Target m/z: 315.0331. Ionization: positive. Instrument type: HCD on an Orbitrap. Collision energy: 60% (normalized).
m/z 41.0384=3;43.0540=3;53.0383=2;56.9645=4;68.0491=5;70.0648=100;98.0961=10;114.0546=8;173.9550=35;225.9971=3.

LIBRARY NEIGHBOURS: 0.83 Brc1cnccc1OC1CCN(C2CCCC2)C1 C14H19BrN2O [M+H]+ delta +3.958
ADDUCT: [M+H]+
FORMULA: C12H15BrN2O3
FRAGMENTS: 173.9550 C5H5BrNO+, 98.0961 C6H12N+, 70.0648 C4H8N+
DIAGNOSTIC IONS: 70.0648 = pyrrolinium (proline/pyrrolidine immonium)
SMILES: c1(OC2CCN(C(=O)OCC)C2)ccc(Br)cn1
